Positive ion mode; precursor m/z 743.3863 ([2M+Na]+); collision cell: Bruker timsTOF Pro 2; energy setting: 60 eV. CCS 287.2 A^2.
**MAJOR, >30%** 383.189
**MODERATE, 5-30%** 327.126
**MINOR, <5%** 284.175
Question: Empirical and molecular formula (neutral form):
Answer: C19H28N4OS
Question: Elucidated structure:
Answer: CC(C)(C)n1nc(C(=O)NC(C)(CC)c2nc(C)cs2)cc1C1CC1
